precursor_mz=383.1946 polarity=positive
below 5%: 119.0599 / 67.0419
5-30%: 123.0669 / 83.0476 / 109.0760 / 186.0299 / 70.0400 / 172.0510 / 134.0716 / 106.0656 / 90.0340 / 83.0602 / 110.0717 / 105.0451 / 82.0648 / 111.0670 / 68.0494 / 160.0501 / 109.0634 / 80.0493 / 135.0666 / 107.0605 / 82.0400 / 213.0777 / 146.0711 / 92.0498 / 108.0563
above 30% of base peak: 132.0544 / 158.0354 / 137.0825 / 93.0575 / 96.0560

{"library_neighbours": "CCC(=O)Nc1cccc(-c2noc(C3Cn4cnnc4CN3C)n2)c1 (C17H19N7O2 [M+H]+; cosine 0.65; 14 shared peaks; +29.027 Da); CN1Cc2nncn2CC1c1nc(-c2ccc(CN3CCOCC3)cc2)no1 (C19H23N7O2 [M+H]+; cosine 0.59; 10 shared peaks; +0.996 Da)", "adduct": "[M+H]+", "neutral_mass": "382.1866", "formula": "C18H22N8O2", "fragments": "186.0299 C9H4N3O2+; 158.0354 C8H4N3O+; 137.0825 C6H9N4+; 132.0544 C7H6N3+; 123.0669 C5H7N4+; 109.0760 C6H9N2+; 96.0560 C4H6N3+; 93.0575 C6H7N+", "rdbe": "12", "groups": "tertiary amine; urea; benzene ring", "smiles": "n12cnnc1CN(C)C(c1nc(-c3ccc(NC(=O)NC(C)C)cc3)no1)C2", "instrument": "Bruker timsTOF Pro 2", "collision_energy": "60 eV", "ccs": "206.0"}
